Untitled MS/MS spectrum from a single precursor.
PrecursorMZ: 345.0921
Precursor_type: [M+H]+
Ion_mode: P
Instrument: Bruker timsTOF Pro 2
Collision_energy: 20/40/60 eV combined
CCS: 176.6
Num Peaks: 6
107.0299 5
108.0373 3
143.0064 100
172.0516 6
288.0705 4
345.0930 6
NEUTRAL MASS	344.0840
PRECURSOR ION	C17H15ClFN4O+
FRAGMENTS	143.0064 C7H5ClF+, 107.0299 C7H4F+
FORMULA	C17H14ClFN4O
RDBE	12
GROUPS	amide; benzene ring; aryl fluoride; aryl chloride
SMILES	CN(Cc1c(F)cccc1Cl)C(=O)c1cnn(-c2ccccc2)n1
